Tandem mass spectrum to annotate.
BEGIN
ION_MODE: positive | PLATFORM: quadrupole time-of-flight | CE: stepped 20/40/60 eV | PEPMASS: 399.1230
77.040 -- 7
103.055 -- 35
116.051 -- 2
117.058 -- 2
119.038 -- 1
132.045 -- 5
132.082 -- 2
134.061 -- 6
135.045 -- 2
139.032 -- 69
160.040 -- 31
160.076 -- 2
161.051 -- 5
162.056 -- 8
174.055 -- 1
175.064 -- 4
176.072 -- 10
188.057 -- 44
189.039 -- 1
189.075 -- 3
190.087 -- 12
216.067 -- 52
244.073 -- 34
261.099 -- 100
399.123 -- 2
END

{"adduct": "[M+H]+", "formula": "C20H19ClN4O3", "smiles": "Cc1c(C(=O)NC(C)c2ccccc2Cl)nnn1-c1ccc2c(c1)OCCO2", "name": "N-[(1S)-1-(2-chlorophenyl)ethyl]-1-(2,3-dihydro-1,4-benzodioxin-6-yl)-5-methyl-1H-1,2,3-triazole-4-carboxamide"}
